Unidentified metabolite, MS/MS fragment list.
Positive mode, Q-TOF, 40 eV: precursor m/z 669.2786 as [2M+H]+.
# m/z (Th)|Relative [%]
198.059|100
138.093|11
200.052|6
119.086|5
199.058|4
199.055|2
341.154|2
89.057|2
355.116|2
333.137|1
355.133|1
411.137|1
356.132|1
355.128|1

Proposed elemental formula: C17H22N2O3S
Notes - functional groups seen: methoxy; aniline nitrogen; sulfonamide; benzene ring
What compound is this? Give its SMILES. COc1cc(C)ccc1NC(C)c1ccc(NS(C)(=O)=O)cc1
Compound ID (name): N-(4-{1-[(2-methoxy-4-methylphenyl)amino]ethyl}phenyl)methanesulfonamide
